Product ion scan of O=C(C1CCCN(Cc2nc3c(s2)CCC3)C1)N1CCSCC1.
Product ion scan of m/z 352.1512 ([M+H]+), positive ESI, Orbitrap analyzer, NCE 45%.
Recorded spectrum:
# mz,intensity (%)
138.037,100
227.121,54
215.121,18
112.076,7
352.151,5
126.091,3
104.053,3
116.053,2
